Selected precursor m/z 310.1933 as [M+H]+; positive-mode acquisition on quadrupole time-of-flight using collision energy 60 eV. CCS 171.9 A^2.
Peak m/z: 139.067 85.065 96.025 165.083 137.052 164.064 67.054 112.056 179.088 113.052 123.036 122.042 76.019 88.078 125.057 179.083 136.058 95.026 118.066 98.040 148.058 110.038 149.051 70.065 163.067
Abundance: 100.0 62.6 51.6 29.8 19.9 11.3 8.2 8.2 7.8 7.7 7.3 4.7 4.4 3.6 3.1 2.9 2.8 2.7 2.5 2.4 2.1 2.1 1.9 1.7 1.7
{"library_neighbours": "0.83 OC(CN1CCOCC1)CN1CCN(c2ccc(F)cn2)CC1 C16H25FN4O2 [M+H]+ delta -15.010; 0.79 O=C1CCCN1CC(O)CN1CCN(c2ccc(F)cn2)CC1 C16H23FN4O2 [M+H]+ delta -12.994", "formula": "C16H24FN3O2", "fragments": "165.083 C9H10FN2+, 164.064 C8H7FN3+, 139.067 C7H8FN2+, 137.052 C7H6FN2+, 113.052 C5H6FN2+, 96.025 C5H3FN+, 85.065 C5H9O+, 67.054 C5H7+", "rdbe": "6", "smiles": "Fc1ccc(N2CCN(CCOC3CCCCO3)CC2)nc1"}
